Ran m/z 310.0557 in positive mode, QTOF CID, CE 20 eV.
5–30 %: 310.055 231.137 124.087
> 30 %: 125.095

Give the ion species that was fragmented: [M+H]+. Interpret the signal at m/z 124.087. C6H10N3+. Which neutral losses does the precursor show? Br (a bromine radical) to 231.137. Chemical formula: C13H16BrN3O. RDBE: 7. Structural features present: benzene ring, aryl bromide. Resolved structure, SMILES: CCc1nnc(COc2ccc(Br)cc2C)n1C.
